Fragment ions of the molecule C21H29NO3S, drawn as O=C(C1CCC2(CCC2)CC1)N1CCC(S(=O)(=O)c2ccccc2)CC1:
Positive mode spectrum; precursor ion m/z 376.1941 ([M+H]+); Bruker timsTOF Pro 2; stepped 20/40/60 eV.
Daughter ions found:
376.195 100
226.090 99
81.070 82
84.081 28
123.117 22
79.055 13
67.055 12
228.088 6
CCS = 193.1
